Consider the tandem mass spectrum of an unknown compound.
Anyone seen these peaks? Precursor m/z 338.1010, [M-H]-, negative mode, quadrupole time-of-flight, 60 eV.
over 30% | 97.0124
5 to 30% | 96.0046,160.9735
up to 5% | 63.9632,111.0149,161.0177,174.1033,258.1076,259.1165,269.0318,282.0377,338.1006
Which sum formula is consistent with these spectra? C15H21N3O2S2. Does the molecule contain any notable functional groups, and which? aniline nitrogen, sulfonamide, thiophene, pyrazole. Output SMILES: Cc1csc(S(=O)(=O)Nc2cc(C3CCCCC3)nn2C)c1.
